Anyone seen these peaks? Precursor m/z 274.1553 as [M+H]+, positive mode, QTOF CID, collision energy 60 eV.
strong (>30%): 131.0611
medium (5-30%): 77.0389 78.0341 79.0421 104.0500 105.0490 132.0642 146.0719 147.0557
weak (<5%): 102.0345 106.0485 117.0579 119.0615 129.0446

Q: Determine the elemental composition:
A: C15H19N3O2
Q: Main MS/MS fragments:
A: 147.0557 C8H7N2O+; 131.0611 C8H7N2+; 104.0500 C7H6N+; 79.0421 C5H5N+; 78.0341 C5H4N+
Q: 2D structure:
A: CC(C)OCc1nc(C2(c3ccncc3)CCC2)no1
